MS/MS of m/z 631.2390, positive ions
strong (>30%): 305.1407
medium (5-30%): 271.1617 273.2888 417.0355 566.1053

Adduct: [2M+Na]+. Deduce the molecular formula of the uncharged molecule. C16H20N2O2S. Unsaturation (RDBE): 8. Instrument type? Bruker timsTOF Pro 2. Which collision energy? 40 eV. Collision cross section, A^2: 225.8.
